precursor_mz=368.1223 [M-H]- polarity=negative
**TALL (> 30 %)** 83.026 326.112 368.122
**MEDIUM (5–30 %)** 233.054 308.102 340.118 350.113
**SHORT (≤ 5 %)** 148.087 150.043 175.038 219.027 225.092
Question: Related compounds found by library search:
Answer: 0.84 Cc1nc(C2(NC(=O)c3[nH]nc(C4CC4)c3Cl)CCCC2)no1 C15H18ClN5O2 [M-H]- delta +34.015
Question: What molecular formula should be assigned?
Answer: C17H18F3N3O3
Question: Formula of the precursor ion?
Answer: C17H17F3N3O3-
Question: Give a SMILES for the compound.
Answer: Cc1nc(C2(NC(=O)c3ccc(OCC(F)(F)F)cc3)CCCC2)no1
Question: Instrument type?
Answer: Bruker timsTOF Pro 2
Question: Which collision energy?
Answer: 20 eV
Question: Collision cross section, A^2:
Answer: 190.9
